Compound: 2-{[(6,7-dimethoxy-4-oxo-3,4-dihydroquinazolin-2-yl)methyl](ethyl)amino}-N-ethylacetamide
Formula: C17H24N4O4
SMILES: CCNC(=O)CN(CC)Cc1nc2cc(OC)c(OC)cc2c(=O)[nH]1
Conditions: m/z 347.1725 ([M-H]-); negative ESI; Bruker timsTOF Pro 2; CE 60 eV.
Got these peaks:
161.0352 100
187.0413 22
188.0462 36
189.0304 37
202.0612 21
203.0693 17
215.0334 25
231.0647 23
Collision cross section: 189.4
